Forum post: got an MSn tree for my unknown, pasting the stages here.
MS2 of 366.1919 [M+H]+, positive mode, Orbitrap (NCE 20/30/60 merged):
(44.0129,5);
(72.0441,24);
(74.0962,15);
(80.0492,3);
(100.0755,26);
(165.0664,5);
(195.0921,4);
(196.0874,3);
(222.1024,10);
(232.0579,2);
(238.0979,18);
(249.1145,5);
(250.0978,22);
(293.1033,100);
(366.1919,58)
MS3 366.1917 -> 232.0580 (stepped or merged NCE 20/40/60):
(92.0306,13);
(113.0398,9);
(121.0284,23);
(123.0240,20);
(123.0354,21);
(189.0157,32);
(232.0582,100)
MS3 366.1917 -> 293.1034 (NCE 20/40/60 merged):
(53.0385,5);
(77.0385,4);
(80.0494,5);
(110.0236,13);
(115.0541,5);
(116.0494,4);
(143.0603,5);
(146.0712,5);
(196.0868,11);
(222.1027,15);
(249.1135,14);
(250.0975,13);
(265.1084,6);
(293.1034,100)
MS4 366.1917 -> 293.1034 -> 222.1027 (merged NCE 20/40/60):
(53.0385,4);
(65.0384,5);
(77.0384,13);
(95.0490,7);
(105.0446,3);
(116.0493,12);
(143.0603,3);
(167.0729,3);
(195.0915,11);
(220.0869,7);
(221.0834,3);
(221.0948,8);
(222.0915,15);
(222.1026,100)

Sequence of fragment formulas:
C20H24N5O2+ -(C4H11N)-> C16H13N4O2+ -(C2HNO2)-> C14H12N3+
{"formula": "C20H23N5O2", "name": "N,N-diethyl-9-oxo-2-phenyl-1,5,6,9-tetrahydropyrazolo[1,5-a]pyrido[4,3-d]pyrimidine-7(8H)-carboxamide", "smiles": "CCN(CC)C(=O)N1CCc2nc3cc(-c4ccccc4)[nH]n3c(=O)c2C1"}
